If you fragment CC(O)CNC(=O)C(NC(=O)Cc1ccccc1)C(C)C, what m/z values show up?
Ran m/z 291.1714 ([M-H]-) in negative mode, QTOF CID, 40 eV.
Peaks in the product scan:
173.1292 = 1.00 C8H17N2O2- | 171.1144 = 0.87 C8H15N2O2- | 156.0538 = 0.64 C6H8N2O3- | 157.0981 = 0.63 C7H13N2O2- | 129.1029 = 0.59 C6H13N2O- | 155.1187 = 0.33 C8H15N2O- | 115.0888 = 0.33 C5H11N2O- | 141.0674 = 0.13 C6H9N2O2-
CCS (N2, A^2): 171.6
